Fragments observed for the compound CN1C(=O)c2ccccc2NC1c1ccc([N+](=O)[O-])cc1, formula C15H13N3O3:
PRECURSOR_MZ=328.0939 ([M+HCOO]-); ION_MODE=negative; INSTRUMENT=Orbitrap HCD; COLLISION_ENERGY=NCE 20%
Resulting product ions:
mass = 159.0558, 177.0663, 282.0880, 122.0243, 44.9977, 45.9930, 92.0263, 203.0456, 140.0348
I(rel) = 100, 91, 43, 27, 13, 10, 7, 5, 2
